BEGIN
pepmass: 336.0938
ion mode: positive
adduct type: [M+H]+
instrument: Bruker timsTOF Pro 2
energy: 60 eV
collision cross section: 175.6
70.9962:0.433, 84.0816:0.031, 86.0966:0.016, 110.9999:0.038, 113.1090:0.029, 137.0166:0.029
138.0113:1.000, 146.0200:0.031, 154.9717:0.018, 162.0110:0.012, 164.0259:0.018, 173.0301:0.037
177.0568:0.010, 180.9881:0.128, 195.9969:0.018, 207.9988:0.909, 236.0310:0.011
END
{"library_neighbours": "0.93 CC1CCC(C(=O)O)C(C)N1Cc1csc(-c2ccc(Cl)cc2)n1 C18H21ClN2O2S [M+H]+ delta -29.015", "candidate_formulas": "C16H18ClN3OS (+1.8 ppm), C14H11F6N3 (+2.4 ppm), C11H24ClFNO3PS (-6.5 ppm), C12H14N7O3P (-9.1 ppm); 80 CHNOPSFCl formulas within 10 ppm", "formula": "C16H18ClN3OS", "fragments": "207.9988 C10H7ClNS+, 173.0301 C10H7NS+, 110.9999 C6H4Cl+, 84.0816 C5H10N+", "smiles": "CC1C(=O)NCCCN1Cc1csc(-c2ccc(Cl)cc2)n1", "name": "4-{[2-(4-chlorophenyl)-1,3-thiazol-4-yl]methyl}-3-methyl-1,4-diazepan-2-one"}
